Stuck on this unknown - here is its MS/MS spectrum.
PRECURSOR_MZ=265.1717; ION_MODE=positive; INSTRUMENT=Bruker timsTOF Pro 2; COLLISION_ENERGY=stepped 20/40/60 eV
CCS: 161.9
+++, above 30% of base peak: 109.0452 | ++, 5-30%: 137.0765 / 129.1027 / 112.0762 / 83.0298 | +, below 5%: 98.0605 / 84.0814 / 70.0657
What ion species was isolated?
[M+H]+
Determine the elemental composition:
C15H21FN2O
What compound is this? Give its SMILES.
CCC(NC1CCC(=O)N(C)C1)c1ccccc1F
Compound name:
5-{[1-(2-fluorophenyl)propyl]amino}-1-methylpiperidin-2-one
